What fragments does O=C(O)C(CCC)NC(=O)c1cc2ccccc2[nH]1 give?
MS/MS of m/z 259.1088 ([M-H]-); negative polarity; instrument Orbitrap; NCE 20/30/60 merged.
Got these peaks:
TALL: 116.0497 [C8H6N-]; 215.1176 [C13H15N2O-]
MEDIUM: 259.1070 [C14H15N2O3-]
